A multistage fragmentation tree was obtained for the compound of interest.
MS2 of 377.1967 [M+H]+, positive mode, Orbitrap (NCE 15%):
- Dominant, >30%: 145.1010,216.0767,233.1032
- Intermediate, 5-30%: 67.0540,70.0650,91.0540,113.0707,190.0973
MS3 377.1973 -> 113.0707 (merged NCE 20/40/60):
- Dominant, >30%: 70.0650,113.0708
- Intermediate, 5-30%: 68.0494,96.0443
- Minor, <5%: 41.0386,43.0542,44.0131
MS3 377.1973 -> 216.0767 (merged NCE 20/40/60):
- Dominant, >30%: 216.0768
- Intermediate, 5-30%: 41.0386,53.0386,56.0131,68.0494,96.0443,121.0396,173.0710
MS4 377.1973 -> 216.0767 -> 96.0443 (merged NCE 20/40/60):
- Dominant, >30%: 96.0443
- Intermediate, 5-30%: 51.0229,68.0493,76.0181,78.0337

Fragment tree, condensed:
C22H25N4O2+ -(C17H16N2O)-> C5H9N2O+
C22H25N4O2+ -(C11H15N)-> C11H10N3O2+ -(C6H4N2O)-> C5H6NO+
Question: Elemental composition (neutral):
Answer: C22H24N4O2
Question: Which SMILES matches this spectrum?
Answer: N#Cc1ccc(OC2CCN(C(=O)NC(c3ccccc3)C3CCC3)C2)nc1
